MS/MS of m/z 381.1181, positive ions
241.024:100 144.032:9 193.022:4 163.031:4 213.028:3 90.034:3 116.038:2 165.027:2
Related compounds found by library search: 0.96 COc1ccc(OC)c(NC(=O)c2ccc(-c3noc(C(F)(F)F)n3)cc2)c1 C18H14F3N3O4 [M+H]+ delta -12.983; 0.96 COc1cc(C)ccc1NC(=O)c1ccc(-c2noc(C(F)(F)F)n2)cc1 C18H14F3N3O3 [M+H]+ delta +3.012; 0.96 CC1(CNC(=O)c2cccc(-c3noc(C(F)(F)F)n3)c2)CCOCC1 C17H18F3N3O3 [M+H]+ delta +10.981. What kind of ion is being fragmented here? [M+H]+. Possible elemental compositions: C17H15F3N4O3 (+3.2 ppm), C20H12N8O (-6.8 ppm), C10H21N8O4PS (-9.4 ppm); 151 CHNOPSFCl formulas within 10 ppm. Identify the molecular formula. C17H15F3N4O3. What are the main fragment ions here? 213.028 C9H4F3N2O+. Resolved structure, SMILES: C1CC(C#N)(CNC(=O)c2cccc(-c3noc(C(F)(F)F)n3)c2)CCO1. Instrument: Bruker timsTOF Pro 2. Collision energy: 40 eV.
